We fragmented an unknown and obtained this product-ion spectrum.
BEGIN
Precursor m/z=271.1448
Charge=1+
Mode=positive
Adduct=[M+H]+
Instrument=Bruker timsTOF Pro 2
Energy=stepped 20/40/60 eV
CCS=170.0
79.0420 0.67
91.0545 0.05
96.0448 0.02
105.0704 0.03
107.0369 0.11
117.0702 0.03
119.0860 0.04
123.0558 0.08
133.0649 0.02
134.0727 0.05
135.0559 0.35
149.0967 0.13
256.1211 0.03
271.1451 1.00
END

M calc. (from [M+H]+): 271.1448 - 1.0073 = 270.1375 Da
Accurate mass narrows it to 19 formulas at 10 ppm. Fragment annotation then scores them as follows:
C13H19FN2O3 -1.7 ppm, 98%
C16H18N2O2 +2.6 ppm, 100%
C9H15FN8O +8.3 ppm, 98%
C13H22N2O2S -9.9 ppm, 98%
Fragment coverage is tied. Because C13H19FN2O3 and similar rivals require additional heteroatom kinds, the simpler C16H18N2O2 is chosen (+2.6 ppm; RDBE 9).
Interpreting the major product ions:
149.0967 C10H13O+, loss of C6H6N2O
135.0559 C7H7N2O+, loss of C9H12O
134.0727 C9H10O+, loss of C7H9N2O
123.0558 C6H7N2O+, loss of C10H12O
119.0860 C9H11+, loss of C7H8N2O2
107.0369 C6H5NO+, loss of C10H14NO
91.0545 C7H7+, loss of C9H12N2O2; benzyl/tropylium
79.0420 C5H5N+, loss of C11H14NO2
Parts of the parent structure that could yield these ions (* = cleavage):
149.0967 *CCc1cc(C)ccc1OC
135.0559 *CNC(=O)c1ccncc1
134.0727 *Cc1cc(C)ccc1OC
123.0558 *NC(=O)c1ccncc1
Output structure COc1ccc(C)cc1CCNC(=O)c1ccncc1, formula C16H18N2O2.
